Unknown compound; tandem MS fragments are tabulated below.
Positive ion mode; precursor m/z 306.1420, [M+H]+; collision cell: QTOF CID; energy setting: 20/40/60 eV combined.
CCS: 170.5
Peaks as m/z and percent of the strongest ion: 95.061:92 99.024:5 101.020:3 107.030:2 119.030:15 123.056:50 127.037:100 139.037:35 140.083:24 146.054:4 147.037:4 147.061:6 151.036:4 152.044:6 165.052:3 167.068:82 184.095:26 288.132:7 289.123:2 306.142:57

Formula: C16H17F2N3O
Smiles: Cc1cc(CC(=O)NCC2(c3ccc(F)cc3F)CC2)n[nH]1
